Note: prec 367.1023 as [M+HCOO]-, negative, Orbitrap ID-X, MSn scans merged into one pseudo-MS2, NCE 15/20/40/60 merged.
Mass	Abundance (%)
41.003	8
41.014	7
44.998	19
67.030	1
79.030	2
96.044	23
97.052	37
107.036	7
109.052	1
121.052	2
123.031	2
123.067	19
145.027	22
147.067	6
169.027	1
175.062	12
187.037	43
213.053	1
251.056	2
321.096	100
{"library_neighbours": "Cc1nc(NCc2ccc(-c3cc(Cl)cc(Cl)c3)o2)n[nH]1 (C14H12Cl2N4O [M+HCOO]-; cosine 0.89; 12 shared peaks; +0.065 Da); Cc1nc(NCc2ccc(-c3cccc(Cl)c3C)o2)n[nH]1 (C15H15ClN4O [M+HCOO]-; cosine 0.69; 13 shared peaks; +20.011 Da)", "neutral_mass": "322.1041", "candidate_formulas": "C15H13F3N4O (-0.2 ppm), C13H10N10O (+0.6 ppm), C10H19FN6OS2 (-1.5 ppm), C17H17ClF2N2 (-2.3 ppm), C16H18O7 (-3.6 ppm); 33 CHNOPSFCl formulas within 5 ppm", "formula": "C15H13F3N4O", "groups": "benzene ring; furan; trifluoromethyl", "smiles": "c1c(-c2ccc(CNc3n[nH]c(C)n3)o2)cccc1C(F)(F)F"}
